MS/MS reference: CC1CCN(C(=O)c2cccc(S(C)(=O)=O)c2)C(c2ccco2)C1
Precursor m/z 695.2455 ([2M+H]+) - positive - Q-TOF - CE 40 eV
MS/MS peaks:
MZ | Relative intensity | Ion
81.0339 | 0.033 | C5H5O+
149.0968 | 1.000 | C10H13O+
183.0106 | 0.092 | C8H7O3S+
200.0385 | 0.061 | C8H10NO3S+
212.0385 | 0.025 | C9H10NO3S+
280.1005 | 0.828 | C14H18NO3S+
348.1261 | 0.333 | C18H22NO4S+
